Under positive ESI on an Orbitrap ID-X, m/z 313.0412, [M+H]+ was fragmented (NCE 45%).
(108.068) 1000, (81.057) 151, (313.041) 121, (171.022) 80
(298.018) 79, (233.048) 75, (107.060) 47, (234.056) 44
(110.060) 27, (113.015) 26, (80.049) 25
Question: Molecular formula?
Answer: C13H13ClN2O3S
Question: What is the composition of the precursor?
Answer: C13H14ClN2O3S+
Question: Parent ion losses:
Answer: CH3 (a methyl radical) to 298.018
Question: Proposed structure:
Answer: COc1ccc(Cl)cc1S(=O)(=O)Nc1ccnc(C)c1
